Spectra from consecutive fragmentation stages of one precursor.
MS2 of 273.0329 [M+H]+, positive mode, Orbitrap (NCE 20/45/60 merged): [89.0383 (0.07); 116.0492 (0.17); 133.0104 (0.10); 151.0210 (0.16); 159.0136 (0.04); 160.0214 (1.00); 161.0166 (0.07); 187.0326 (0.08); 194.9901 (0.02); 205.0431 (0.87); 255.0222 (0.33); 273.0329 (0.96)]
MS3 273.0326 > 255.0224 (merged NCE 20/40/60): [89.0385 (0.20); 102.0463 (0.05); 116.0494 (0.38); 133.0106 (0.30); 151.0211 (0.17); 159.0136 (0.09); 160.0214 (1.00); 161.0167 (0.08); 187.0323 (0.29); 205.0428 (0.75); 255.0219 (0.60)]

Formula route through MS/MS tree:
C13H9N2O3S+ -(H2O)-> C13H7N2O2S+
Q: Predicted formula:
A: C13H8N2O3S
Q: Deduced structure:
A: O=C(O)c1cnc2scc(-c3ccccc3)n2c1=O
